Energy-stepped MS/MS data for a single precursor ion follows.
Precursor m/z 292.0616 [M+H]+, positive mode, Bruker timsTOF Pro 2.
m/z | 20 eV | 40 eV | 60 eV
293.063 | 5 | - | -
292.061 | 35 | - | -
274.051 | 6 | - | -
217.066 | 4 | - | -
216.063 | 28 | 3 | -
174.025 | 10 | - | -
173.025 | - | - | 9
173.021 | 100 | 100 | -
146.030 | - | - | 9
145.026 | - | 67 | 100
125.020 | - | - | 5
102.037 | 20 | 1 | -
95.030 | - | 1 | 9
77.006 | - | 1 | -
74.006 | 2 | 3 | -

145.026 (C7H4F3+) becomes the base peak at high energy, while 173.021 (C8H4F3O+) holds that role at low energy.
Peak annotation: 216.063 C10H9F3NO+, 173.021 C8H4F3O+, 145.026 C7H4F3+, 102.037 C4H8NS+
Formula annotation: C12H12F3NO2S
Assigned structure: O=C(c1ccc(C(F)(F)F)cc1)N1CCS(=O)CC1
